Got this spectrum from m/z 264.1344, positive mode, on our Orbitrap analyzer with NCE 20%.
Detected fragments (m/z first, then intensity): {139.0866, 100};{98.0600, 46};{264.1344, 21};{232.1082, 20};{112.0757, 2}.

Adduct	[M+H]+
Candidate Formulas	C13H17N3O3 (+0.5 ppm), C11H19F2N3S (+1.3 ppm), C7H18N7O2P (+4.4 ppm); 5 CHNOPSFCl formulas within 5 ppm
Formula	C13H17N3O3
Precursor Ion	C13H18N3O3+
Fragments	232.1082 C12H14N3O2+, 139.0866 C7H11N2O+, 98.0600 C5H8NO+
Neutral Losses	CH4O (methanol) to 232.1082
Smiles	COc1ncc(C)cc1NC(=O)C1CCCC(=O)N1
